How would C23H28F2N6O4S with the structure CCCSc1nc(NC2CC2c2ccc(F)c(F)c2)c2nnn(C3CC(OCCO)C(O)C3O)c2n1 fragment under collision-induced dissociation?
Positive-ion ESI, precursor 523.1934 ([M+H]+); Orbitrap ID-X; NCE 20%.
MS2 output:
dominant (over 30%): [523.1926 [C23H29F2N6O4S+]]
intermediate (5 to 30%): [495.1860,153.0504 [C9H7F2+]]
minor (up to 5%): [415.1372,335.1145,99.0433,81.0331 [C5H5O+]]
